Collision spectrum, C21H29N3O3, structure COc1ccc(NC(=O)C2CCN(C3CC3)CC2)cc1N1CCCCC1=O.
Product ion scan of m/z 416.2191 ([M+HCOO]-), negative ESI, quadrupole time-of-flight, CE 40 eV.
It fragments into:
**Big peaks (> 30 %)** 231.0774 / 355.1903
**Mid-size peaks (5–30 %)** 370.2054 / 370.2149
**Small peaks (≤ 5 %)** 257.1282 / 272.1371 / 298.1592 / 311.1741
Ion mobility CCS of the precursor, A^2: 226.7
